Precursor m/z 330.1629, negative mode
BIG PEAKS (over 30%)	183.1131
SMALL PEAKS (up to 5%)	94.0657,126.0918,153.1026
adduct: [M-H]-
formula: C15H23F2N3O3
precursor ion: C15H22F2N3O3-
rdbe: 5
smiles: CNC(=O)C12CCOCC1CN(C(=O)NC1CCC(F)(F)C1)C2
instrument: Orbitrap ID-X
collision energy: NCE 30
